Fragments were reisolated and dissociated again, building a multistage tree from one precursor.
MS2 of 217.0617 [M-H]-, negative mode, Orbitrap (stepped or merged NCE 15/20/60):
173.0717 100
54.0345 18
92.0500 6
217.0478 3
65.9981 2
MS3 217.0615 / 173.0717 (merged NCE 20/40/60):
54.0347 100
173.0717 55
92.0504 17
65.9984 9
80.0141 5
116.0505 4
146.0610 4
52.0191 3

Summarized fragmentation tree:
C11H9N2O3-, minus CO2 gives C10H9N2O-
{"formula": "C11H10N2O3", "smiles": "O=C(O)CC1=NN(c2ccccc2)C(=O)C1"}
